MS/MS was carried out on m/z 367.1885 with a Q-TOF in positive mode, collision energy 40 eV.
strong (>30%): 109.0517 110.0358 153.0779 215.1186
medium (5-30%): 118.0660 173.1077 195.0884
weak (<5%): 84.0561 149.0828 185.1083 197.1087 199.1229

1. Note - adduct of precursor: [M+H]+
2. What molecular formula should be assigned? C19H22N6O2
3. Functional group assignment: amide, benzene ring, morpholine, pyrazole
4. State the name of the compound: 3-(3,5-dimethyl-1-phenyl-1H-pyrazol-4-yl)-4-(1-methyl-1H-1,2,4-triazole-3-carbonyl)morpholine
5. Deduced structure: Cc1nn(-c2ccccc2)c(C)c1C1COCCN1C(=O)c1ncn(C)n1
